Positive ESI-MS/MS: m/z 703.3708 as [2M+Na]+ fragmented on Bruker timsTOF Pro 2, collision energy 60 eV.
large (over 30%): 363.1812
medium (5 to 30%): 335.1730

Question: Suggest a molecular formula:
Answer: C19H24N4O2
Question: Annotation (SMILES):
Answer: O=C(N1CCC(O)(Cn2ccnn2)C1)C1(Cc2ccccc2)CCC1
